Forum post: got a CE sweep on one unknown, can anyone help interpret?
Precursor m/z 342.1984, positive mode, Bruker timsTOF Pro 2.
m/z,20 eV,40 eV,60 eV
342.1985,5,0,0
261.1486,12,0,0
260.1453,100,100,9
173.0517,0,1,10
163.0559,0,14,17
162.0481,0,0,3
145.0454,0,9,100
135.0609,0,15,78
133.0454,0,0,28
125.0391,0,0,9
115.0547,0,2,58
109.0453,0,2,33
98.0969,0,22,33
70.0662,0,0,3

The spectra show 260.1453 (C16H19FNO+) as the strongest signal at low energy, with 145.0454 (C10H6F+) taking its place at high energy.
Question: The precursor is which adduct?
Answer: [M+H]+
Question: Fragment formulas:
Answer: 260.1453 C16H19FNO+, 163.0559 C10H8FO+, 145.0454 C10H6F+, 135.0609 C9H8F+, 133.0454 C9H6F+, 115.0547 C9H7+, 109.0453 C7H6F+, 98.0969 C6H12N+
Question: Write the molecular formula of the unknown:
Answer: C20H24FN3O
Question: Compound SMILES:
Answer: Cc1cnn(CC2CCCCN2C(=O)C2CC2c2ccccc2F)c1
